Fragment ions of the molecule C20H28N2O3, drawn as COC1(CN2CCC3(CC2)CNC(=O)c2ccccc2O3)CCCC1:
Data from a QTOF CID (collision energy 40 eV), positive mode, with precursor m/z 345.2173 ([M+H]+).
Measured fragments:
+++ over 30%: 313.1918 [C19H25N2O2+] | ++ 5 to 30%: 81.0700 [C6H9+],96.0811 [C6H10N+],121.0289 [C7H5O2+],150.1283 [C10H16N+],176.1443 [C12H18N+],193.1708 [C12H21N2+],219.1499 [C13H19N2O+],245.1292 [C14H17N2O2+] | + up to 5%: 79.0544 [C6H7+],82.0650 [C5H8N+],84.0807 [C5H10N+],94.0654 [C6H8N+],110.0968 [C7H12N+],133.1016 [C10H13+],200.0715 [C12H10NO2+]
